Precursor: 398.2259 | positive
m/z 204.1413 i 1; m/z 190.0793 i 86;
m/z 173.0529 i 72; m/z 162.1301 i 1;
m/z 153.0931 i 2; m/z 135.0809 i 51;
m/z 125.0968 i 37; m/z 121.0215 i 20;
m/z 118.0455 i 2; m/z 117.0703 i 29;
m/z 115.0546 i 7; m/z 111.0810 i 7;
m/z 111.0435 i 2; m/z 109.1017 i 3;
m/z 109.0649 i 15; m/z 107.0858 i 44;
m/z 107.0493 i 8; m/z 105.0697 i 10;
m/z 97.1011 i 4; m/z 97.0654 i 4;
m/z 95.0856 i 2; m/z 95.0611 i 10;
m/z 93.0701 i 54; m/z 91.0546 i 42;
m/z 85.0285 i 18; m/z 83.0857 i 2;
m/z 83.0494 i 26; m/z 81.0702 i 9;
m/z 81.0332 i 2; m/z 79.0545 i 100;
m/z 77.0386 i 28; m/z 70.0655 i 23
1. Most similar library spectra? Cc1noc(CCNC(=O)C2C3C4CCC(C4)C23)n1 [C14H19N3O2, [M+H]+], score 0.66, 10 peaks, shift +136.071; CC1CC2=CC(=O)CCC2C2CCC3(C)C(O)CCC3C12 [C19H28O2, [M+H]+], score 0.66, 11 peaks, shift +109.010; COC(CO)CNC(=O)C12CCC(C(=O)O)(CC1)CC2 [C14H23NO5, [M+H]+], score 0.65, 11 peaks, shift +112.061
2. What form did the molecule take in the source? [M+H]+
3. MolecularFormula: C20H29F2N3O3
4. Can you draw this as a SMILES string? CC(C)(C)OC1CC(CC(=O)NC2(c3noc(C(F)F)n3)CCC2)C12CCC2
5. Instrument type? Bruker timsTOF Pro 2
6. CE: 40 eV
7. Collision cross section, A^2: 200.5
